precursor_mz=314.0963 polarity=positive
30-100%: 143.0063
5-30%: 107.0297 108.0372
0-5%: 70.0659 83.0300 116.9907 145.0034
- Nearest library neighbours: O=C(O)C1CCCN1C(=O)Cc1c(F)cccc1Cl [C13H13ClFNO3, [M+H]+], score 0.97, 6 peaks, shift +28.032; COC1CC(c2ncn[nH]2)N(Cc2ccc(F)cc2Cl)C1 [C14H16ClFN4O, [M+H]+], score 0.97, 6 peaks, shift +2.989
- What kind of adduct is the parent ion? [M+H]+
- Provide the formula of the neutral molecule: C15H17ClFNO3
- Substructures: carboxylic acid; amide; benzene ring; aryl fluoride; aryl chloride
- Assigned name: 3-[2-(2-chloro-6-fluorophenyl)-N-cyclopropylacetamido]-2-methylpropanoic acid
- Canonical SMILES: C(=O)(O)C(C)CN(C(=O)Cc1c(F)cccc1Cl)C1CC1
- MS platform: Bruker timsTOF Pro 2
- CE: 60 eV
- Collision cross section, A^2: 164.3
